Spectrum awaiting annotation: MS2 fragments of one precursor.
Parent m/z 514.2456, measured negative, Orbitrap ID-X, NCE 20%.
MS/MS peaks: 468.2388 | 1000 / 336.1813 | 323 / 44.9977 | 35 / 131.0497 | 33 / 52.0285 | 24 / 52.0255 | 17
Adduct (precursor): [M+HCOO]-. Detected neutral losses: CH2O2 (formic acid from the adduct) to 468.2388. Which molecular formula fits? C28H31N5O2. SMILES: CC1(C)C(=O)N(C2CCc3c(O)cccc32)c2nc(Nc3cccc(CN4CCCC4)c3)ncc21.
